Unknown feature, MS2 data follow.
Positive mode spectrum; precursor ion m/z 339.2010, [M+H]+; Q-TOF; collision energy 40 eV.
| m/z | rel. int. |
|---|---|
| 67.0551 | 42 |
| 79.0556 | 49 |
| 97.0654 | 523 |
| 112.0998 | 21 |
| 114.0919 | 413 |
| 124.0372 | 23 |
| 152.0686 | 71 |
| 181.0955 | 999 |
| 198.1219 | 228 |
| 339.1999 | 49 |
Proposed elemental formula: C14H25F3N4O2. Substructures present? amide, primary amine, secondary amine, tertiary amine, piperazine, trifluoromethyl. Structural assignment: NC(C(=O)NCC(N1CCNCC1)C(F)(F)F)C1CCOCC1. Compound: 2-amino-2-(oxan-4-yl)-N-[3,3,3-trifluoro-2-(piperazin-1-yl)propyl]acetamide.
